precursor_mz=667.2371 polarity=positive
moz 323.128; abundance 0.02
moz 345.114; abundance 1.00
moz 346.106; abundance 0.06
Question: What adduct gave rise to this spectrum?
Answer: [2M+Na]+
Question: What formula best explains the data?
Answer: C15H16F2N4O2
Question: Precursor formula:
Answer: C30H32F4N8NaO4+
Question: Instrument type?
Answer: Bruker timsTOF Pro 2
Question: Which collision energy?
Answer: 20/40/60 eV combined
Question: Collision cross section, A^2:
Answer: 244.9
